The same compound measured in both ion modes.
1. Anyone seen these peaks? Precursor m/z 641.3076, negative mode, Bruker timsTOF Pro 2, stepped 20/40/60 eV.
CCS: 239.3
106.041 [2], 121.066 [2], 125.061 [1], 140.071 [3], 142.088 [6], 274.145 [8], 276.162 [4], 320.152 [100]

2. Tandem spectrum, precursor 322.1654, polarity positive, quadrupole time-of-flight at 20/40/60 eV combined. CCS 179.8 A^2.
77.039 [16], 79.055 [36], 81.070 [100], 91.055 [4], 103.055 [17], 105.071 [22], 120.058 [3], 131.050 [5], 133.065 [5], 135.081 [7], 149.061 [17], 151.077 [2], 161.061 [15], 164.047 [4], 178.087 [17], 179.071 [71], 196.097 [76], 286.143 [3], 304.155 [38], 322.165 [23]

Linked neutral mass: 321.1574 from 641.3076 as [2M-H]-, 321.1581 from 322.1654 as [M+H]+
1. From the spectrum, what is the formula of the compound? C17H23NO5
2. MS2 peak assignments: from the [2M-H]- precursor, 320.152 C17H22NO5-, 276.162 C16H22NO3-, 274.145 C16H20NO3-, 142.088 C7H12NO2-
3. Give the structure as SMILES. COc1cc(C(=O)O)ccc1CCNC(=O)C1CCC(O)CC1
4. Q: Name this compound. 4-{2-[(4-hydroxycyclohexyl)formamido]ethyl}-3-methoxybenzoic acid
